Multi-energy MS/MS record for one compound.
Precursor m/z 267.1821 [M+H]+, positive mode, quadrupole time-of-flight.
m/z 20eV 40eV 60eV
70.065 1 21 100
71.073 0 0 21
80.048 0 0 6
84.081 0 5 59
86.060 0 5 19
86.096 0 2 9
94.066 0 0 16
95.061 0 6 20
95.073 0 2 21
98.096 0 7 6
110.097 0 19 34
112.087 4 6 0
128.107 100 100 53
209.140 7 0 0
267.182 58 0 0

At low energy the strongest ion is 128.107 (C7H14NO+), but at high energy 70.065 (C4H8N+) outgrows it.
- Which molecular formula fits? C13H22N4O2
- Structure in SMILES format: Cc1n[nH]c(C)c1NC(=O)CN1CC(C)OC(C)C1
